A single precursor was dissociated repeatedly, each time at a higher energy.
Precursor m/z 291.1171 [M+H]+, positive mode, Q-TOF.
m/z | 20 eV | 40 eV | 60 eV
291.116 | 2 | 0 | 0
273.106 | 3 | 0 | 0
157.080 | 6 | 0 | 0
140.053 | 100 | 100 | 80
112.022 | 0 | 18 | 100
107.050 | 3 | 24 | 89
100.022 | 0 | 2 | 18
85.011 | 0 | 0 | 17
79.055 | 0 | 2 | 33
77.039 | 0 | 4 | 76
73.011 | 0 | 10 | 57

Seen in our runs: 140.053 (C7H10NS+) tops the low-energy scan, 112.022 (C5H6NS+) tops the high-energy scan.
{"fragments": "140.053 C7H10NS+, 112.022 C5H6NS+, 107.050 C7H7O+, 100.022 C4H6NS+, 79.055 C6H7+, 77.039 C6H5+", "formula": "C15H18N2O2S", "smiles": "c1(O)ccccc1CC(=O)NC(CC)c1ncc(C)s1"}
